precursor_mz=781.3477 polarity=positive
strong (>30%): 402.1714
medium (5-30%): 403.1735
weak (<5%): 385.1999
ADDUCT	[2M+Na]+
FORMULA	C21H22FN5O
INSTRUMENT	Bruker timsTOF Pro 2
COLLISION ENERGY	20/40/60 eV combined
CCS	291.8
